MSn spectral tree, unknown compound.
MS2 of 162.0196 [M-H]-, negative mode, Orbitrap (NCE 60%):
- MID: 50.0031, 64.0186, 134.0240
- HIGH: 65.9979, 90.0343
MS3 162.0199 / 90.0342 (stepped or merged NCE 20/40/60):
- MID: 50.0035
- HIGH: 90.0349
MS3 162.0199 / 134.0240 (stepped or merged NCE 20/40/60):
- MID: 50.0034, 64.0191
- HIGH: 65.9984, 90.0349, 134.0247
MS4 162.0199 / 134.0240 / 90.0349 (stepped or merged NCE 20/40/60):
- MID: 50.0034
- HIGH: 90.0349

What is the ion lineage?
C8H4NO3-, minus C2O3 gives C6H4N-
C8H4NO3-, minus CO gives C7H4NO2-, minus CO2 gives C6H4N-
1. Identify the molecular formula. C8H5NO3
2. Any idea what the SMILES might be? O=C1Nc2cc(O)ccc2C1=O
